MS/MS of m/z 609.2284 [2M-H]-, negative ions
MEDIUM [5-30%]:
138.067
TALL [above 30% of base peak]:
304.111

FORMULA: C15H16FN3O3
FRAGMENTS: 304.111 C15H15FN3O3-, 138.067 C6H8N3O-
GROUPS: carboxylic acid; amide; benzene ring; pyrazole; aryl fluoride
SMILES: CCn1cc(C(=O)NCC(C(=O)O)c2ccc(F)cc2)cn1
NAME: 3-[(1-ethyl-1H-pyrazol-4-yl)formamido]-2-(4-fluorophenyl)propanoic acid
INSTRUMENT: Bruker timsTOF Pro 2
COLLISION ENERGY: 20 eV
CCS: 233.8
